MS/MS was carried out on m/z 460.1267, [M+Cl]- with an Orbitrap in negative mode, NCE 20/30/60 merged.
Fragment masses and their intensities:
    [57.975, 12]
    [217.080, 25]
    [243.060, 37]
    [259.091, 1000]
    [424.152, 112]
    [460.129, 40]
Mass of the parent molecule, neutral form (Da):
425.1573
For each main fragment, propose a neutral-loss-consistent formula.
424.152 C23H23FN3O2S-; 259.091 C14H15N2OS-; 243.060 C13H11N2OS-
Elemental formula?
C23H24FN3O2S
Compute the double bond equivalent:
13
Propose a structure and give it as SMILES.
n1c2c(c(CC)c(C#N)c1SCCC(=O)Nc1ccc(F)cc1)C(=O)CC(C)(C)C2
